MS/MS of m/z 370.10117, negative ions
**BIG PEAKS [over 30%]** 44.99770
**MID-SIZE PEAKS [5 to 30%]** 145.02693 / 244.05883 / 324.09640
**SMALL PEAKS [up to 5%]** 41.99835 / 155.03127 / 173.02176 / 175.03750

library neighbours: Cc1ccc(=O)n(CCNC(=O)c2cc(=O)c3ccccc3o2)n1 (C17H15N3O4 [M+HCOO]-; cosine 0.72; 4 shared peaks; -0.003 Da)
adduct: [M+HCOO]-
candidate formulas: C13H19N5OS2 (-0.4 ppm), C12H21ClFN3O2S (+0.8 ppm), C9H16FN5O7 (-1.3 ppm), C15H14F3N3O2 (-2.6 ppm); 31 CHNOPSFCl formulas within 5 ppm
formula: C15H14F3N3O2
precursor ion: C16H15F3N3O4-
smiles: O=C(C(O)c1cccc(C(F)(F)F)c1)N1CCn2ccnc2C1
instrument: Orbitrap ID-X, MSn scans merged into one pseudo-MS2
collision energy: stepped or merged NCE 15/20/40/60
